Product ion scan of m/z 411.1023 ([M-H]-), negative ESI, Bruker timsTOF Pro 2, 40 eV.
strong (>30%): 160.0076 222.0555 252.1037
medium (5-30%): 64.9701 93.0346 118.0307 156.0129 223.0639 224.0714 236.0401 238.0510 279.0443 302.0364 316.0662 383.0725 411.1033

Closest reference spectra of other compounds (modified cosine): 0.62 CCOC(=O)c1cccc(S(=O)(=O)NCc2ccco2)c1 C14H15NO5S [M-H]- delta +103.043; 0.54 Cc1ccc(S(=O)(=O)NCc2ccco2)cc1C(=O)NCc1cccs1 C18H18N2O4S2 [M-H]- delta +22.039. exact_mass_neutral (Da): 412.1093. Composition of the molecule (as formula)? C21H20N2O5S. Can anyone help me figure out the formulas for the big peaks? 252.1037 C16H14NO2-, 222.0555 C14H8NO2-, 160.0076 C5H6NO3S-. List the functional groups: amide; sulfonamide; benzene ring; furan. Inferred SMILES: O=C(NC1CCOc2ccccc21)c1cccc(S(=O)(=O)NCc2ccco2)c1.
